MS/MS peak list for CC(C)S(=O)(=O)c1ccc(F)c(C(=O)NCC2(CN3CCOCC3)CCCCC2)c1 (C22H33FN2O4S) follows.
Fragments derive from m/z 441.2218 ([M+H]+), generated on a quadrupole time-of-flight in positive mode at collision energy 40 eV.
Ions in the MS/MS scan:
• 88.076|14 C4H10NO+
• 109.101|59 C8H13+
• 204.013|36 C7H7FNO3S+
• 229.033|100 C10H10FO3S+
• 246.060|30 C10H13FNO3S+
• 354.154|60 C18H25FNO3S+
• 399.175|20 C19H28FN2O4S+
• 441.223|87 C22H34FN2O4S+
